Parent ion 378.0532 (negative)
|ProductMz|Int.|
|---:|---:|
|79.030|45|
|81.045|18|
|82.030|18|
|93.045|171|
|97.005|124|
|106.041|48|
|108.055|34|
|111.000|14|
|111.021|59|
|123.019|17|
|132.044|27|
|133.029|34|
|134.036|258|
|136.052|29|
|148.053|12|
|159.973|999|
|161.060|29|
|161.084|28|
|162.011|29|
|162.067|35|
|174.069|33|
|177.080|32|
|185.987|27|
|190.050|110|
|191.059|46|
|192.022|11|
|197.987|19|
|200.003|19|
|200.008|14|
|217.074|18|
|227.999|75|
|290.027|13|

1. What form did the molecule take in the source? [M-H]-
2. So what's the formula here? C16H15Cl2N5O2
3. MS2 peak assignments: 227.999 C10H8Cl2NO-, 159.973 C6H4Cl2N-, 134.036 C6H4N3O-, 97.005 C3HN2O2-, 93.045 C5H5N2-
4. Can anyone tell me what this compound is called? 3-[1-(2,4-dichlorophenyl)-2-oxopyrrolidin-3-yl]-1-[(pyrimidin-4-yl)methyl]urea
5. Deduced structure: O=C(NCc1ccncn1)NC1CCN(c2ccc(Cl)cc2Cl)C1=O
6. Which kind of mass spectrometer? Bruker timsTOF Pro 2
7. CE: 40 eV
8. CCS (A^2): 186.0
